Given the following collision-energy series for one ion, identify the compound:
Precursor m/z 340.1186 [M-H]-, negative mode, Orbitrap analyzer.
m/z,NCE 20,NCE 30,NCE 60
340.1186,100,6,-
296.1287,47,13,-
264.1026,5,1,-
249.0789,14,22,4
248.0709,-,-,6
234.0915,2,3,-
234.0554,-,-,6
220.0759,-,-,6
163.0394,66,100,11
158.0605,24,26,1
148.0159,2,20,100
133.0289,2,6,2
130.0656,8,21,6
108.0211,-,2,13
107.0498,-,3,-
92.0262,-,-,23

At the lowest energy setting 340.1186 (C19H18NO5-) is the base peak; at the highest, 148.0159 (C8H4O3-) is.
FORMULA	C19H19NO5
SMILES	COc1ccc(OC)c(C(=O)N2CCc3c(cccc3C(=O)O)C2)c1
NAME	2-(2,5-dimethoxybenzoyl)-1,2,3,4-tetrahydroisoquinoline-5-carboxylic acid
